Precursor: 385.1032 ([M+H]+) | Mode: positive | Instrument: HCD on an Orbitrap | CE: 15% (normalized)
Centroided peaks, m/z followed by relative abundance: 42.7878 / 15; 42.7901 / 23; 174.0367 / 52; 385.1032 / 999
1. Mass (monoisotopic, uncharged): 384.0966
2. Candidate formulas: C20H20N2O2S2 (-1.8 ppm), C28H13FO (+2.3 ppm), C20H12N6O3 (-3.0 ppm), C11H14FN10O3P (-3.3 ppm), C14H17ClF4N4O2 (-4.4 ppm); 85 CHNOPSFCl formulas within 5 ppm
3. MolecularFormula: C20H20N2O2S2
4. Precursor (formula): C20H21N2O2S2+
5. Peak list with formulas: 174.0367 C10H8NS+
6. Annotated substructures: sulfonamide; benzene ring; pyridine; thiophene
7. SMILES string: O=S(=O)(NCc1cccnc1-c1cccs1)c1ccc2c(c1)CCCC2
